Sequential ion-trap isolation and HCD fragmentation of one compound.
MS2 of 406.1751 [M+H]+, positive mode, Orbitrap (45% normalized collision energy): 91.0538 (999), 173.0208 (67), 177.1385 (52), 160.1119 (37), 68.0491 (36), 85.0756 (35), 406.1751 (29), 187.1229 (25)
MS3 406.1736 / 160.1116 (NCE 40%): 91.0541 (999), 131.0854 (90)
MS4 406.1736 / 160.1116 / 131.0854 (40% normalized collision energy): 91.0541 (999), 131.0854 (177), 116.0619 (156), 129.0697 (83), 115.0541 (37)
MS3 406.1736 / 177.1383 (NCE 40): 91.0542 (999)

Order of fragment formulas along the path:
C21H23F3N3O2+, minus C10H9F3N2O2 gives C11H14N+, minus CH3N gives C10H11+
C21H23F3N3O2+, minus C10H6F3NO2 gives C11H17N2+
Q: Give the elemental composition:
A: C21H22F3N3O2
Q: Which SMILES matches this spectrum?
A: O=C(CNC(=O)c1cccc(C(F)(F)F)c1)NC1CCN(Cc2ccccc2)C1
